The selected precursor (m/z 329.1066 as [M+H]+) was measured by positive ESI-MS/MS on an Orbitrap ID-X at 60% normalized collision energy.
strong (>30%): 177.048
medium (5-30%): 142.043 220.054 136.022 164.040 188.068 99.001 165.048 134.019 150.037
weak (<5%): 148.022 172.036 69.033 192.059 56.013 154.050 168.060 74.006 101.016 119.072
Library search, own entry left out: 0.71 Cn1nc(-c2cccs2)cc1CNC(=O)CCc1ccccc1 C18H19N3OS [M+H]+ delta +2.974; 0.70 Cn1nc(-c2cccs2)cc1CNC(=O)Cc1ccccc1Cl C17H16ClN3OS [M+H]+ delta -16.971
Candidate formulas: C16H16N4O2S (-0.2 ppm), C13H17FN4O3S (-3.7 ppm), C11H20O11 (-3.8 ppm), C14H23Cl2FO3 (-4.6 ppm); 34 CHNOPSFCl formulas within 5 ppm
Molecular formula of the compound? C16H16N4O2S
Q: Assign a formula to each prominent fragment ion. 220.054 C10H10N3OS+, 177.048 C9H9N2S+, 164.040 C8H8N2S+
Unsaturation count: 11
Which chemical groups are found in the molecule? amide, thiophene, pyrazole
Write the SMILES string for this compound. Cn1nc(-c2cccs2)cc1CNC(=O)c1cc(C2CC2)on1
